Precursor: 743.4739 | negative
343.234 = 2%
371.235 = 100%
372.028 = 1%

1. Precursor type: [2M-H]-
2. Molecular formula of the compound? C22H32N2O3
3. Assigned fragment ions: 371.235 C22H31N2O3-
4. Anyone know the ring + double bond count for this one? 8
5. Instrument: Bruker timsTOF Pro 2
6. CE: stepped 20/40/60 eV
7. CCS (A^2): 283.6
